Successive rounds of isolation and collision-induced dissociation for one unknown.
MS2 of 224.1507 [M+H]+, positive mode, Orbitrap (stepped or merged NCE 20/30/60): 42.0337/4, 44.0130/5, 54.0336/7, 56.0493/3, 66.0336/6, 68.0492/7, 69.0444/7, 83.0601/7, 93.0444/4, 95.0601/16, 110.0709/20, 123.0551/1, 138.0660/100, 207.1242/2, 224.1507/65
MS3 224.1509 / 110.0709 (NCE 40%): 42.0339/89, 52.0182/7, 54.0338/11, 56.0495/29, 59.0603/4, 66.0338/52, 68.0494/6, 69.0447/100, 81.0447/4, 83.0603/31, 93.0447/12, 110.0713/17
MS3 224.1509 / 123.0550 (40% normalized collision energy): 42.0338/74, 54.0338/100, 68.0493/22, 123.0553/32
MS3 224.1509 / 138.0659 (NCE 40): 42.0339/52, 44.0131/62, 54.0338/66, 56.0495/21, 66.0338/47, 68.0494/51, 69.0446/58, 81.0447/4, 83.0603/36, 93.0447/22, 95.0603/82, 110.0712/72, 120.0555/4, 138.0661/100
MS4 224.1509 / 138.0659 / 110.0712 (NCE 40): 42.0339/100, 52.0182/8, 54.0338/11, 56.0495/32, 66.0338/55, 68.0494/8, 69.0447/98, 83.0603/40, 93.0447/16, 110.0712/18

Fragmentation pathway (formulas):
C10H18N5O+, minus C5H10N2O gives C5H8N3+
C10H18N5O+, minus C4H11N3 gives C6H7N2O+
C10H18N5O+, minus C4H10N2 gives C6H8N3O+, minus CO gives C5H8N3+
Write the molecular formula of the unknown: C10H17N5O. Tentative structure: Cn1cc(CN2CCC(N)C2)c(C(N)=O)n1.
